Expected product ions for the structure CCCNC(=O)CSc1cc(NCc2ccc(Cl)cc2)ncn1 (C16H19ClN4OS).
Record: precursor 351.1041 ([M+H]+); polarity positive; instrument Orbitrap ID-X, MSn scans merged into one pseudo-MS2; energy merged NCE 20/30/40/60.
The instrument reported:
Tall (>30%): 125.015,292.031. Medium (5-30%): 89.038,99.000,264.035,351.104. Short (<5%): 63.023,72.984,90.046,256.054.
